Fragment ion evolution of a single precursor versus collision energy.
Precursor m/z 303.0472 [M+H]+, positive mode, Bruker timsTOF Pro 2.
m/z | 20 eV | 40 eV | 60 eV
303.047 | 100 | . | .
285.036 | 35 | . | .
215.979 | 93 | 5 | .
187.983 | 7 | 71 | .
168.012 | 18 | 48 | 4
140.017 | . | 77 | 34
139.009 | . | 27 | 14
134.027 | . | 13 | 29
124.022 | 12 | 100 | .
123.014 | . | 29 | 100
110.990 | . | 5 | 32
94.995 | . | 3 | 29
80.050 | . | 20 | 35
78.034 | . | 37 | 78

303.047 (C11H15N2O4S2+) rules the low-energy spectrum, and 123.014 (C6H5NS+) rules the high-energy one.
FRAGMENTS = 285.036 C11H13N2O3S2+; 215.979 C7H6NO3S2+; 187.983 C6H6NO2S2+; 168.012 C7H6NO2S+; 140.017 C6H6NOS+; 139.009 C6H5NOS+; 134.027 C4H8NO2S+; 124.022 C6H6NS+
FORMULA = C11H14N2O4S2
SMILES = O=C(O)CSc1ccc(S(=O)(=O)N2CCCC2)cn1
NAME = 2-{[5-(pyrrolidine-1-sulfonyl)pyridin-2-yl]sulfanyl}acetic acid
